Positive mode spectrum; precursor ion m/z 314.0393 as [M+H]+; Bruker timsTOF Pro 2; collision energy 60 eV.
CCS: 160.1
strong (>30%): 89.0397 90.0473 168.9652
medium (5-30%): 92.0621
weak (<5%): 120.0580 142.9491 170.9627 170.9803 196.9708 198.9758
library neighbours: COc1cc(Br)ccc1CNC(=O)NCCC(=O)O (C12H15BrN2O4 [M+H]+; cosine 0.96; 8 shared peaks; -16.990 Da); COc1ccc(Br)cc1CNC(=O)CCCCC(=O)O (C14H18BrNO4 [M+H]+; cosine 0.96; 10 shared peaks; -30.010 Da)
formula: C13H16BrNO3
fragments: 168.9652 C7H6Br+, 92.0621 C7H8+, 90.0473 C7H6+, 89.0397 C7H5+
rdbe: 6
smiles: COc1ccc(Br)cc1CN1CCCC1C(=O)O
